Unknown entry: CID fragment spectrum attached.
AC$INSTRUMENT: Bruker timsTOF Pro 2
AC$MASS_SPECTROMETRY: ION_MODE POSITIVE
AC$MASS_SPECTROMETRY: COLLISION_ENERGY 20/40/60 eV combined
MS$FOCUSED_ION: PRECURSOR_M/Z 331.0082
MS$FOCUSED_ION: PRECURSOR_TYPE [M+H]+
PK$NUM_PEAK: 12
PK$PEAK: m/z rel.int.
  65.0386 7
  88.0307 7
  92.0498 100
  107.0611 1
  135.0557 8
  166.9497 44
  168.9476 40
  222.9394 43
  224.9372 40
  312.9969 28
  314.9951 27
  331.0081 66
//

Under [M+H]+, neutral M equals 331.0082 - 1.0073 = 330.0009 Da.
The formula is C15H11BrN2O2 (+1.6 ppm, RDBE 11).
Interpreting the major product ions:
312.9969 C15H10BrN2O+, loss of water (H2O)
222.9394 C9H4BrO2+, loss of C6H8N2
166.9497 C7H4Br+, loss of C8H8N2O2
135.0557 C7H7N2O+, loss of C8H5BrO
92.0498 C6H6N+, loss of C9H6BrNO2
88.0307 C7H4+, loss of C8H8BrN2O2
Matched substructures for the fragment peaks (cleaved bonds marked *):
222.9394 *C(=O)c1cc2cc(Br)ccc2o1
135.0557 *C(=O)NCc1ccccn1
92.0498 *Cc1ccccn1
In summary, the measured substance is O=C(NCc1ccccn1)c1cc2cc(Br)ccc2o1, of composition C15H11BrN2O2.
